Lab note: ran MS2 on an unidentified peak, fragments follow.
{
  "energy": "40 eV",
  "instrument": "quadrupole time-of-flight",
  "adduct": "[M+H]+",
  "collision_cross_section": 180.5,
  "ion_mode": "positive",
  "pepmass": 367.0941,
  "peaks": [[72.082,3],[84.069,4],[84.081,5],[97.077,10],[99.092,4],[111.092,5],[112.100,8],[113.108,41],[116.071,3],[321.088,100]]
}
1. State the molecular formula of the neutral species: C14H17F3N2O4S
2. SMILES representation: CC(C(=O)O)N1CCN(S(=O)(=O)c2ccc(C(F)(F)F)cc2)CC1
